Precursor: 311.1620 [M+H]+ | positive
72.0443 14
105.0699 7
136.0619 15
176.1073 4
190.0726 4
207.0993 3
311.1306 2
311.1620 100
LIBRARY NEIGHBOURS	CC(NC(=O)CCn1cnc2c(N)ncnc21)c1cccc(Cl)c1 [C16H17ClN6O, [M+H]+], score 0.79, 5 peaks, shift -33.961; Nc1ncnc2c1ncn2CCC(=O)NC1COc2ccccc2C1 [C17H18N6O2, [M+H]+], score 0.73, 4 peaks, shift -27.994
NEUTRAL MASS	310.1542
FORMULA	C16H18N6O
GROUPS	amide, benzene ring, imidazole, pyrimidine
SMILES	n1cn(CCC(=O)NC(C)c2ccccc2)c2ncnc(N)c12
NAME	3-(6-amino-9H-purin-9-yl)-N-[(1S)-1-phenylethyl]propanamide
INSTRUMENT	Orbitrap ID-X
COLLISION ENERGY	NCE 20
